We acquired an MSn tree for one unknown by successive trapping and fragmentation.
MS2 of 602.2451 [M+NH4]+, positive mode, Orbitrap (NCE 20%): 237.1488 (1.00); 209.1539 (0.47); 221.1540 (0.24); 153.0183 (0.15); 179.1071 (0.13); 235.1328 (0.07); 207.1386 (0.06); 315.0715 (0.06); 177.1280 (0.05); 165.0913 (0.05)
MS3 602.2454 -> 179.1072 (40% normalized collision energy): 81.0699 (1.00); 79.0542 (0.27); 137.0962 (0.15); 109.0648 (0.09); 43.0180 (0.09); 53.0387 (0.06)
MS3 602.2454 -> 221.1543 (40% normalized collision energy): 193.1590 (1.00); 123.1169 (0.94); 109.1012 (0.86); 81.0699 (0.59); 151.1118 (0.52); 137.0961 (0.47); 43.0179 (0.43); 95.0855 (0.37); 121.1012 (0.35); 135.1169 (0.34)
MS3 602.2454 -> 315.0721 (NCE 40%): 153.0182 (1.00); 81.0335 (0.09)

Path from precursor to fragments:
C27H40NO14+ -(C16H25NO12)-> C11H15O2+
C27H40NO14+ -(C13H19NO12)-> C14H21O2+
C27H40NO14+ -(C14H25NO5)-> C13H15O9+
formula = C27H36O14
smiles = CC(C)(O)C=C1C(=O)C(C)(C)C(=O)C(C)(C)C1(O)OC1OC(COC(=O)c2cc(O)c(O)c(O)c2)C(O)C(O)C1O
